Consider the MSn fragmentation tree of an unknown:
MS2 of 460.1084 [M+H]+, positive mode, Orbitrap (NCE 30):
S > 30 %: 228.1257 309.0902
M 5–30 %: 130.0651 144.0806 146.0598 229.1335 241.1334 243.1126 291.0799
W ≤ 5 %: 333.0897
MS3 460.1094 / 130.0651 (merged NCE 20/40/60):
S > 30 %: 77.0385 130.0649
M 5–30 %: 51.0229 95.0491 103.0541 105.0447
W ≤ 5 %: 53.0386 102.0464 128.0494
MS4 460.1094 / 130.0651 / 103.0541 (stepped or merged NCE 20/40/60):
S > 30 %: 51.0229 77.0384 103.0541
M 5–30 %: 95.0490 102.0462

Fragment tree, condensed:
C22H23ClN3O4S+, minus C13H15ClN2O4S gives C9H8N+, minus CHN gives C8H7+
FORMULA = C22H22ClN3O4S
SMILES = N1(C(=O)Cn2cc(S(=O)(=O)CC(=O)Nc3cccc(Cl)c3)c3ccccc32)CCCC1
